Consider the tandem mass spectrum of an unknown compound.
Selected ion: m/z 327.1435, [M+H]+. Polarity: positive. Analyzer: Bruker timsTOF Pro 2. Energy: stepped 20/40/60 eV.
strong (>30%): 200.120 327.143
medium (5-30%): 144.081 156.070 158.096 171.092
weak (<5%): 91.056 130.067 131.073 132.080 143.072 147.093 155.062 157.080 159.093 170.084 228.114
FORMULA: C15H17F3N4O
SMILES: Cc1ccc(-n2nc(NCC(=O)NCC(F)(F)F)cc2C)cc1
